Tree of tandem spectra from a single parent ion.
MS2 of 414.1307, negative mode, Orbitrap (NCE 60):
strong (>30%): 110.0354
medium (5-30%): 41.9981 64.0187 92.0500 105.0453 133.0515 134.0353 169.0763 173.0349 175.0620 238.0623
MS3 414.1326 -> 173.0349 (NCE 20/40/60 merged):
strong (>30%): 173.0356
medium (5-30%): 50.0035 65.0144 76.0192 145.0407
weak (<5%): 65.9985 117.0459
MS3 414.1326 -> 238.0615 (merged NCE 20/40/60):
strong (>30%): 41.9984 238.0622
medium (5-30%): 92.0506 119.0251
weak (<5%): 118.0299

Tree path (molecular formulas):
C21H16N7O3- -(C8H8N4O)-> C13H8N3O2-
Question: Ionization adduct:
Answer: [M-H]-
Question: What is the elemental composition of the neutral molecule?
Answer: C21H17N7O3
Question: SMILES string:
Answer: Cc1c(C(=O)Nc2cccc(C(=O)Nc3ccncc3)c2)cnn1-c1ccc(=O)[nH]n1
